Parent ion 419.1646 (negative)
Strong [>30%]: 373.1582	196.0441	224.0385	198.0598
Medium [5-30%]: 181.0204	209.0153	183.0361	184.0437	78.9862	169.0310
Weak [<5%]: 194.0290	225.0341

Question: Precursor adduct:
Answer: [M+HCOO]-
Question: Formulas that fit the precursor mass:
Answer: C20H26N2O3S (0.0 ppm), C13H26N8OS2 (-1.9 ppm), C18H31O4PS (-4.5 ppm); 89 CHNOPSFCl formulas within 10 ppm
Question: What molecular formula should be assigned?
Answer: C20H26N2O3S
Question: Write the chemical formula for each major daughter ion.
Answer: 373.1582 C20H25N2O3S-; 224.0385 C10H10NO3S-; 196.0441 C9H10NO2S-
Question: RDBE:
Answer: 9
Question: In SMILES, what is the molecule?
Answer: CCc1ccc(C(C)NC(=O)CNc2cc(S(C)(=O)=O)ccc2C)cc1
Question: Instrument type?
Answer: Bruker timsTOF Pro 2
Question: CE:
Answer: 40 eV
Question: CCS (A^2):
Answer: 192.3
